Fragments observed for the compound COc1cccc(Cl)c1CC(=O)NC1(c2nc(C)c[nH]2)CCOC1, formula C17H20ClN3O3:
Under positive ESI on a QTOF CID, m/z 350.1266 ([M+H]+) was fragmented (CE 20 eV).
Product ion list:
# BIG PEAKS [> 30 %]
350.1275	151.0873
# MID-SIZE PEAKS [5–30 %]
200.0480	155.0264	168.1138	123.0923
# SMALL PEAKS [≤ 5 %]
123.0558
CCS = 177.7
